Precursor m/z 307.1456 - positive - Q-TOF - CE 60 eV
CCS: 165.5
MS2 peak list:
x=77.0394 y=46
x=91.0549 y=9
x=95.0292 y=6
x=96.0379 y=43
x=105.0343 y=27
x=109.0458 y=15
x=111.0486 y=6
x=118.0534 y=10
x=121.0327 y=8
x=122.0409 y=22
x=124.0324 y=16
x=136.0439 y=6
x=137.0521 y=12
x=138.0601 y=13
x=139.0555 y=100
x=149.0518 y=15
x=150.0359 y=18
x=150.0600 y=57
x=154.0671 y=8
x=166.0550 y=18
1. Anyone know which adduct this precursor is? [M+H]+
2. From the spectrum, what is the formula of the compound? C16H19FN2O3
3. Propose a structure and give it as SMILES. CCOC1CC(c2nc(Cc3ccc(OC)c(F)c3)no2)C1
4. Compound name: 5-(3-ethoxycyclobutyl)-3-[(3-fluoro-4-methoxyphenyl)methyl]-1,2,4-oxadiazole
